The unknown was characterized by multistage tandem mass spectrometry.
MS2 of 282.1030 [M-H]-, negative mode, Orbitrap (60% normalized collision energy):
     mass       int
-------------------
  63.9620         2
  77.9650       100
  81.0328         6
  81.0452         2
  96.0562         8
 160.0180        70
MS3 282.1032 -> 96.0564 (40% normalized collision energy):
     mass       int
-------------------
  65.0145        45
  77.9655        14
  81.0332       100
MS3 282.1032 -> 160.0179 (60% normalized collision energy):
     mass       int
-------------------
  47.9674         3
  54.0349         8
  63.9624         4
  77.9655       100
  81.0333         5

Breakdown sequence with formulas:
C11H16N5O2S- -(C7H10N2)-> C4H6N3O2S-
Candidate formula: C11H17N5O2S
SMILES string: Cc1nn(C)c(C)c1CNS(=O)(=O)c1ccnn1C
